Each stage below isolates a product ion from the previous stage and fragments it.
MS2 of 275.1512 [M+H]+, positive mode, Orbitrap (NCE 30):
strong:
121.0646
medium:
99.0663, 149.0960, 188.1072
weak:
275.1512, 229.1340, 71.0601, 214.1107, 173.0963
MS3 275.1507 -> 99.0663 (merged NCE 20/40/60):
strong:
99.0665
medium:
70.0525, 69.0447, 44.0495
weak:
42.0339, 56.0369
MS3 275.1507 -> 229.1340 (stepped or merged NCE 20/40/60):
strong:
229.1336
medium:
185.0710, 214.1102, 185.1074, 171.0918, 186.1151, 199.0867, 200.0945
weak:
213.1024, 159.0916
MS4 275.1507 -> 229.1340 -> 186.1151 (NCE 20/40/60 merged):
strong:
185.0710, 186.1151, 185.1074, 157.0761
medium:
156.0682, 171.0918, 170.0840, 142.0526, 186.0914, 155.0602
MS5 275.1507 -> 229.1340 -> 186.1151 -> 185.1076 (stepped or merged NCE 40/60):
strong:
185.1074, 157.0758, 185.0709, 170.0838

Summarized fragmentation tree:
C14H19N4O2+ -(C11H12O2)-> C3H7N4+
C14H19N4O2+ -(H2N2O)-> C14H17N2O+ -(C2H3O)-> C12H14N2+ -(H)-> C12H13N2+
Q: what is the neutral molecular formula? C14H18N4O2. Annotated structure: COc1ccc(CC(C)C(=O)Nc2cn(C)nn2)cc1.
